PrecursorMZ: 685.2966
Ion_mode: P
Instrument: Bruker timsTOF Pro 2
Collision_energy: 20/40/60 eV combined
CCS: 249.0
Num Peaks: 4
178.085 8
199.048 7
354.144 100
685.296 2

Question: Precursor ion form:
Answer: [2M+Na]+
Question: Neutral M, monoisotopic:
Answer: 331.1532
Question: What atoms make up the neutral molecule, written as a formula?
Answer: C17H21N3O4
Question: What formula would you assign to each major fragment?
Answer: 178.085 C8H13NNaO2+
Question: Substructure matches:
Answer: carboxylic acid, amide, benzene ring, pyrazole
Question: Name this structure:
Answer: 3-[1-(1-methyl-1H-indazol-3-yl)-N-[(oxolan-2-yl)methyl]formamido]propanoic acid
Question: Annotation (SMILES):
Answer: Cn1nc(C(=O)N(CCC(=O)O)CC2CCCO2)c2ccccc21
